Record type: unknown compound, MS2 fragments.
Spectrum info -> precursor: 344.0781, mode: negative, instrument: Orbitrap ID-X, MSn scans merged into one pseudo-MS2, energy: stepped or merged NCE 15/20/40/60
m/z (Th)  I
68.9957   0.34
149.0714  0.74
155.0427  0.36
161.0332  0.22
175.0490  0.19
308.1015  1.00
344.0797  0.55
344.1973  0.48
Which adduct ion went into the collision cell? [M+Cl]-. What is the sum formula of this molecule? C15H14F3N3O. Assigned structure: O=C(CNc1ccc(C(F)(F)F)cn1)NCc1ccccc1.
